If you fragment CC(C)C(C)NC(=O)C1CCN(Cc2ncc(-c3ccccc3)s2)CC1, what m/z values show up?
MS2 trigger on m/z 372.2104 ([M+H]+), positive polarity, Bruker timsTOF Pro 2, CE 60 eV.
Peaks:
94.066(11) C6H8N+ | 96.082(98) C6H10N+ | 98.061(48) C5H8NO+ | 103.055(35) | 112.076(51) C6H10NO+ | 123.092(15) C7H11N2+ | 126.092(36) C7H12NO+ | 128.051(9) | 130.066(16) | 134.019(63) | 140.051(12) | 141.103(9) C7H13N2O+ | 147.027(100) | 168.139(12) C10H18NO+ | 174.038(97) C10H8NS+ | 211.182(39) C12H23N2O+
Collision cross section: 199.9
